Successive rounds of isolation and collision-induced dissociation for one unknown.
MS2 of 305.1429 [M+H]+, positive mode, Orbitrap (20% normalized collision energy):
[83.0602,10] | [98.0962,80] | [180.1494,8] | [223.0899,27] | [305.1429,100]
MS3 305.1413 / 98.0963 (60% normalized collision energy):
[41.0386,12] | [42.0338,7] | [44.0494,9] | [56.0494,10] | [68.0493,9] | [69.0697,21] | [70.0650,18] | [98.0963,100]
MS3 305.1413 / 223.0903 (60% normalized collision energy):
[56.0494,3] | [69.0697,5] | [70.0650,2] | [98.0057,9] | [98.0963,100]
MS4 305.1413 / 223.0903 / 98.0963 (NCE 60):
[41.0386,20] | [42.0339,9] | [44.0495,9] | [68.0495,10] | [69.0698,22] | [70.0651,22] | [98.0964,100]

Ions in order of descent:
C15H21N4OS+, minus C9H9N3OS gives C6H12N+
C15H21N4OS+, minus C4H6N2 gives C11H15N2OS+, minus C5H3NOS gives C6H12N+
{"formula": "C15H20N4OS", "smiles": "Cc1nccn1CC1CCN(C(=O)Nc2cccs2)CC1"}
